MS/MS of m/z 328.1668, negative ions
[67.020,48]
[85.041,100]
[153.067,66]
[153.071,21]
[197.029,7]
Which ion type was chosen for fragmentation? [M-H]-. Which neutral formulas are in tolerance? C18H23N3O3 (+0.4 ppm), C10H25ClFN7O2 (-0.5 ppm), C11H28FN5OS2 (+6.5 ppm); 36 CHNOPSFCl formulas within 10 ppm. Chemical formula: C18H23N3O3. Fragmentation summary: 153.067 C7H9N2O2-; 85.041 C3H5N2O-; 67.020 C4H3O-. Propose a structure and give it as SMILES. CC(CCc1ccccc1)NC(=O)NCCNC(=O)c1ccco1. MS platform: Bruker timsTOF Pro 2. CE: 40 eV. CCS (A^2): 181.3.
